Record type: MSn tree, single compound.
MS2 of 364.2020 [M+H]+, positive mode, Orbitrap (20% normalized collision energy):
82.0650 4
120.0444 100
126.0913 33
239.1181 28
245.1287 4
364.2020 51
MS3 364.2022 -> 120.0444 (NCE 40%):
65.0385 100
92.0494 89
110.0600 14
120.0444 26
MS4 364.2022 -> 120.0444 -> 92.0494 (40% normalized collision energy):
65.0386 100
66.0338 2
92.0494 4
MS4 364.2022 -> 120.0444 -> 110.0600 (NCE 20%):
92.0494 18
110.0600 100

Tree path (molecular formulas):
C22H26N3O2+ -(C15H20N2O)-> C7H6NO+ -(CO)-> C6H6N+
Question: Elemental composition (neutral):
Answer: C22H25N3O2
Question: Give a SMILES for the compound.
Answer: O=C(CCC1CCNC1)Nc1ccc(C(=O)N2CCc3ccccc32)cc1
